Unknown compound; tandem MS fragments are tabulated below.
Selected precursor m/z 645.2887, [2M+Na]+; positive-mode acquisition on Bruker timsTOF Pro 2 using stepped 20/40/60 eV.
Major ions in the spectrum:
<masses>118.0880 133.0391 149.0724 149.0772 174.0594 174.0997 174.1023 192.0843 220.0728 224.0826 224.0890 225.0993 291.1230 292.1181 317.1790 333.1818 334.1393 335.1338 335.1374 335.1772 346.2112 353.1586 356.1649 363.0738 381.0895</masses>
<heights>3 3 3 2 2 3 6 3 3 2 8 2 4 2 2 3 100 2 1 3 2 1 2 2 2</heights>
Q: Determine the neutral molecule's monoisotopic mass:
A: 311.1495
Q: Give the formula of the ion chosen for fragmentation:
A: C30H34N14NaO2+
Q: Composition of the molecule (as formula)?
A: C15H17N7O
Q: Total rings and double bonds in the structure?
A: 11
Q: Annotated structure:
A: Cc1ccc(NCc2noc(C3CC3)n2)cc1-n1nnnc1C
